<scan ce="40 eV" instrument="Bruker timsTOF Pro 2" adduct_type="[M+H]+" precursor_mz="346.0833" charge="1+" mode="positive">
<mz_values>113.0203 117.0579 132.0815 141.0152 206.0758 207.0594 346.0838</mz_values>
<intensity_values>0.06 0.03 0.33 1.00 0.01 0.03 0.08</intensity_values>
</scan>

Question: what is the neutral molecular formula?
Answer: C17H13F2N3OS
Question: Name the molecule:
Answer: N-[5-(2,4-dimethylphenyl)-1,3,4-thiadiazol-2-yl]-2,4-difluorobenzamide
Question: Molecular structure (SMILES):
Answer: Cc1ccc(-c2nnc(NC(=O)c3ccc(F)cc3F)s2)c(C)c1
